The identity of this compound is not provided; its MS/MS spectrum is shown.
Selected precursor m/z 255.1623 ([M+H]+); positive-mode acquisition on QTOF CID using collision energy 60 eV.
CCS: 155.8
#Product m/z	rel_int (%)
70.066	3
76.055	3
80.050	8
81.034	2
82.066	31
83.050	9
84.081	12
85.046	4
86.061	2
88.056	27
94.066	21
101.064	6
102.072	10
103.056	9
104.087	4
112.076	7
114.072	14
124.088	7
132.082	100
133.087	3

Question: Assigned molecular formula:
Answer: C12H19FN4O
Question: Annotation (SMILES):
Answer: Cc1nnc(CN2CC(F)CC2CO)n1C1CC1
